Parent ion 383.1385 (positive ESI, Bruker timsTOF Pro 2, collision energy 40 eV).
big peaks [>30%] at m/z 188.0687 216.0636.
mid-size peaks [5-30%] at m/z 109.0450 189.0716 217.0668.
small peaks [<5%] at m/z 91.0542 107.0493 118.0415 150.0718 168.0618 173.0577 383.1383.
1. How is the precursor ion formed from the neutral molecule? [M+H]+
2. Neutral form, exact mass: 382.1304
3. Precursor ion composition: C19H19F4N2O2+
4. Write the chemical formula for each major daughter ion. 216.0636 C10H9F3NO+, 118.0415 C8H6O+, 109.0450 C7H6F+
5. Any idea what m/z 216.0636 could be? C10H9F3NO+
6. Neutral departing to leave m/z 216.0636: C9H10FNO
7. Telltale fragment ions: 109.0450 = fluorobenzyl
8. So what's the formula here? C19H18F4N2O2
9. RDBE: 10
10. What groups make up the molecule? amide; benzene ring; trifluoromethyl; aryl fluoride
11. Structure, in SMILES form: Fc1ccccc1CC(=O)N(C)Cc1ccc(C(=O)NCC(F)(F)F)cc1
